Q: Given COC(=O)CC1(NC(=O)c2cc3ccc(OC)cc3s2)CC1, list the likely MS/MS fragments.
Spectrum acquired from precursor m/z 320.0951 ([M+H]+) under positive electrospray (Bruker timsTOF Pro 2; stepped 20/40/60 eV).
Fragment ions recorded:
strong (>30%): 163.022 191.017
medium (5-30%): 119.050 147.998 288.069
weak (<5%): 120.003
